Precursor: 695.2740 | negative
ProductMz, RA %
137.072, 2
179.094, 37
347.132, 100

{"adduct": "[2M-H]-", "formula": "C17H18F2N4O2", "fragments": "347.132 C17H17F2N4O2-, 179.094 C8H11N4O-", "name": "1-[3-(2-amino-6-hydroxypyrimidin-4-yl)pyrrolidin-1-yl]-3-(2,3-difluorophenyl)propan-1-one", "smiles": "Nc1nc(O)cc(C2CCN(C(=O)CCc3cccc(F)c3F)C2)n1", "instrument": "Bruker timsTOF Pro 2", "collision_energy": "stepped 20/40/60 eV", "ccs": "266.1"}
